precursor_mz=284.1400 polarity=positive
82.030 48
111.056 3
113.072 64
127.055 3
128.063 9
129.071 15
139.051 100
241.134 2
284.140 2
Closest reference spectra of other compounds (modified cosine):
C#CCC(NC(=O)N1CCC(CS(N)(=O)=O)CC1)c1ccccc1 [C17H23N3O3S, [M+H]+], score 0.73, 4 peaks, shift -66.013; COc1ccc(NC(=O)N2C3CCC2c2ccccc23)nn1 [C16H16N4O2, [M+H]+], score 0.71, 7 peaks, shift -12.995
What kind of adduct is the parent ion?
[M+H]+
Molecular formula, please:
C16H17N3O2
Assign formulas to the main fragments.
139.051 C6H7N2O2+; 129.071 C10H9+; 128.063 C10H8+; 113.072 C5H9N2O+; 82.030 C4H4NO+
Which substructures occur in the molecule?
urea; benzene ring
Structural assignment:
CN(Cc1ccon1)C(=O)NC1C2Cc3ccccc3C21
Instrument:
Bruker timsTOF Pro 2
Which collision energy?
20/40/60 eV combined
Collision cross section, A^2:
234.9
